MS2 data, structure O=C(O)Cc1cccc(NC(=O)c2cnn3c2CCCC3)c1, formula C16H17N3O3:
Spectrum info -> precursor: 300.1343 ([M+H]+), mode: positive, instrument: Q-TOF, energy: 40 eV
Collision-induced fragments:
BIG PEAKS: 149.072 [C8H9N2O+]
MID-SIZE PEAKS: 81.045 [C4H5N2+] 123.093 [C7H11N2+] 132.045 [C8H6NO+] 212.084 [C12H10N3O+] 254.130 [C15H16N3O+]
SMALL PEAKS: 94.066 [C6H8N+] 105.034 [C7H5O+] 121.041 [C6H5N2O+] 122.060 [C7H8NO+] 147.056 [C8H7N2O+]
